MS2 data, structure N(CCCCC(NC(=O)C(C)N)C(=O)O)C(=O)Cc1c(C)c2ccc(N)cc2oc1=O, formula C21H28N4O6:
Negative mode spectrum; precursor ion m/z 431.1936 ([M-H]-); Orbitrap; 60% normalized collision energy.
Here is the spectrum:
- Large: 146.061 172.145 188.071
- Medium: 41.998 87.056 98.024 145.098 155.119 160.076 216.135
- Small: 110.024 120.045 134.061 144.081 147.045
